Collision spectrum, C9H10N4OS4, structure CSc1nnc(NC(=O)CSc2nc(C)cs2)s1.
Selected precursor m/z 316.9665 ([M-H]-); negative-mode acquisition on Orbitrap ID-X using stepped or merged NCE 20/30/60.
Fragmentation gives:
mass/charge,RelativeIntensity [%]
57.9753,36
66.0096,7
112.9849,5
129.9790,67
138.0129,82
145.9843,7
162.9454,6
184.9838,5
211.9947,100
242.9826,38
316.9650,48
